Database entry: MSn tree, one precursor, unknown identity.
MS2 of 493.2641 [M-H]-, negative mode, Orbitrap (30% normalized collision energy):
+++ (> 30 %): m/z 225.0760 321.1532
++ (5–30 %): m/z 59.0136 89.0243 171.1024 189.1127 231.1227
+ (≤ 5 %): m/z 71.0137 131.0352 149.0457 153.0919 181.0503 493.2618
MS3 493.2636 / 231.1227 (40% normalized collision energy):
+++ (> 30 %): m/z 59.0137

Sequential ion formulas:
C23H41O11-, minus C12H22O6 gives C11H19O5-
Q: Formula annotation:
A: C23H42O11
Q: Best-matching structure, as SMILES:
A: CCC(C)C(CC(O)CC(=O)O)OC(=O)CC(O)CC(OC1OC(CO)C(O)C1O)C(C)CC
